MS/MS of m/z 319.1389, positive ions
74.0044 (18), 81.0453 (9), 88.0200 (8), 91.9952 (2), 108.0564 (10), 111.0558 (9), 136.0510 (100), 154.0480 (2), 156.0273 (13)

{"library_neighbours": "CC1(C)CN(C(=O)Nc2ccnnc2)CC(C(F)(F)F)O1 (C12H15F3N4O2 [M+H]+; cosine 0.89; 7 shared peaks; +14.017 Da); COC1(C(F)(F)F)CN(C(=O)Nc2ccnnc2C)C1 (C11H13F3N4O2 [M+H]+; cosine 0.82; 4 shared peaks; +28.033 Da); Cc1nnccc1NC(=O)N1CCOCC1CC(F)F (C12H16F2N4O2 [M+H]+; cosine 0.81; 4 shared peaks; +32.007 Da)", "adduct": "[M+H]+", "candidate_formulas": "C13H17F3N4O2 (+4.0 ppm), C18H20ClFN2 (+5.4 ppm), C11H22N6OS2 (+6.2 ppm); 46 CHNOPSFCl formulas within 10 ppm", "formula": "C13H17F3N4O2", "fragments": "156.0273 C4H5F3NO2+, 136.0510 C6H6N3O+, 111.0558 C5H7N2O+", "smiles": "c1(NC(=O)N2CC(C(F)(F)F)OC(C)(C)C2)ccnnc1C", "name": "2,2-dimethyl-N-(3-methylpyridazin-4-yl)-6-(trifluoromethyl)morpholine-4-carboxamide", "instrument": "Bruker timsTOF Pro 2", "collision_energy": "60 eV"}
